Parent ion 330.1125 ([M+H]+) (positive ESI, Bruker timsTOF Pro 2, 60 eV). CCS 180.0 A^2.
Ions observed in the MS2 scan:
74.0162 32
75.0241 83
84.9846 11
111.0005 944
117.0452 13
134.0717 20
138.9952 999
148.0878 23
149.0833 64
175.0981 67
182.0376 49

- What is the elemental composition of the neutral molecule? C16H16ClN5O
- Annotation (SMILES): Cc1nnc(NCCNC(=O)c2ccccc2Cl)c(C#N)c1C
